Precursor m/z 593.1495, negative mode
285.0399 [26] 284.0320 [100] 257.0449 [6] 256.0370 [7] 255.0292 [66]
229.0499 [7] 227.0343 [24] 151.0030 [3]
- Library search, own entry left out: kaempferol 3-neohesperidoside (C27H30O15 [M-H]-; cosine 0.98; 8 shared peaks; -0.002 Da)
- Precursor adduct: [M-H]-
- Determine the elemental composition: C27H30O15
- Lost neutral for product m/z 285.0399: C12H20O9
- What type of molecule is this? Phenylpropanoids and polyketides > Flavonoids > Flavonoid glycosides
- Groups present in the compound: phenol; alcohol; glycoside; benzene ring
- Can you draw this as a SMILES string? CC1OC(OCC2OC(Oc3c(-c4ccc(O)cc4)oc4cc(O)cc(O)c4c3=O)C(O)C(O)C2O)C(O)C(O)C1O
- Compound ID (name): Kaempferol 3-robinobioside
- Instrument: Orbitrap ID-X
- Collision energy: NCE 60
